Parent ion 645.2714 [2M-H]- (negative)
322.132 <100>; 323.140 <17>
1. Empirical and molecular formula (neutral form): C16H22ClN3O2
2. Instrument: Bruker timsTOF Pro 2
3. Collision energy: 40 eV
4. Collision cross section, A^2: 257.2
